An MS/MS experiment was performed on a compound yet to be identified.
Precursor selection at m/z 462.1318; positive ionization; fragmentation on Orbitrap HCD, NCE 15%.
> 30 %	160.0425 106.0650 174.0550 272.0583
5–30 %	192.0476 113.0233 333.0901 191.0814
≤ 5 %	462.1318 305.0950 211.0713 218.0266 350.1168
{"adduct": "[M+H]+", "neutral_mass": "461.1257", "formula": "C21H23N3O7S", "groups": "ester; amide; lactam; primary amine; thioether; benzene ring", "smiles": "C12SC(C)(C)C(C(=O)OCc3oc(=O)oc3C)N1C(=O)C2NC(=O)C(N)c1ccccc1", "name": "Lenampicillin"}
